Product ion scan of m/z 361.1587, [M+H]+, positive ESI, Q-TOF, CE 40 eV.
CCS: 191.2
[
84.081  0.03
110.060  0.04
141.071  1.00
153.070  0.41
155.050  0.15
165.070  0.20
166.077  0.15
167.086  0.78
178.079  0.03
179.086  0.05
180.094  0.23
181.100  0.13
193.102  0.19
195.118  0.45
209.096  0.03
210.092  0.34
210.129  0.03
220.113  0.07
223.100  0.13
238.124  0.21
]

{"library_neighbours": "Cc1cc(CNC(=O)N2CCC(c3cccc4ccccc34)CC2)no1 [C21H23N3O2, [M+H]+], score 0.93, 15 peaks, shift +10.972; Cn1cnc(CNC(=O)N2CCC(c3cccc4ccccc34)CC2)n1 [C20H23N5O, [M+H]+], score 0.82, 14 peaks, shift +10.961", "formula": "C19H24N2O3S", "fragments": "238.124 C16H16NO+, 210.092 C14H12NO+, 195.118 C15H15+, 180.094 C14H12+, 167.086 C13H11+, 165.070 C13H9+, 153.070 C12H9+, 141.071 C11H9+", "smiles": "CS(=O)(=O)CCNC(=O)N1CCC(c2cccc3ccccc23)CC1"}
